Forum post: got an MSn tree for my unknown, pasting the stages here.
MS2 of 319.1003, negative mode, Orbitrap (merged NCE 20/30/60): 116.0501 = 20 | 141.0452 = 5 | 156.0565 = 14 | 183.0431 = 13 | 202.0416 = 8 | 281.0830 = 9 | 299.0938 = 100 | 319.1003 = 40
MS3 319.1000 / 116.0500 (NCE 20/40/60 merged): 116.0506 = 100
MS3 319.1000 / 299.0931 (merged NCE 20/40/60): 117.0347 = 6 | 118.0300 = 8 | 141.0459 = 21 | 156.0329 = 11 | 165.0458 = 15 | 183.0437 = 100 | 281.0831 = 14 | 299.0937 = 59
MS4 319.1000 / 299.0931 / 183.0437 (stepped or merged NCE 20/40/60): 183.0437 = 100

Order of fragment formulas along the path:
C18H12FN4O-, minus C10H6FN3O gives C8H6N-
C18H12FN4O-, minus FH gives C18H11N4O-, minus C8H6N gives C10H5N3O-
Q: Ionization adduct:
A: [M-H]-
Q: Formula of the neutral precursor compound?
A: C18H13FN4O
Q: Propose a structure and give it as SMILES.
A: Cc1c(C#N)cccc1C(=O)Nc1cn[nH]c1-c1ccccc1F
